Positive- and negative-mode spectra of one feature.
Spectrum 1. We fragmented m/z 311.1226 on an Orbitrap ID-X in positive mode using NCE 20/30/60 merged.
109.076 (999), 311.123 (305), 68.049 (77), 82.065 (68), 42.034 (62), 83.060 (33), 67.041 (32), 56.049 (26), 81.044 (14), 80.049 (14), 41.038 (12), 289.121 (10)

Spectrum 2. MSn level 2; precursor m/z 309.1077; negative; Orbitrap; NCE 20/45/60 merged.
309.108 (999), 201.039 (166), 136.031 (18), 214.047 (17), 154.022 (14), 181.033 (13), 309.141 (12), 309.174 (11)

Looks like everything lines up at 310.1153 from 311.1226 as [M+H]+; 310.1150 from 309.1077 as [M-H]- neutral.
FORMULA	C13H13F3N6
FRAGMENTS	from the [M+H]+ precursor, 109.076 C6H9N2+; 83.060 C4H7N2+; 42.034 C2H4N+
SMILES	Cn1cc(CCNc2nccn3nc(C(F)(F)F)cc23)cn1
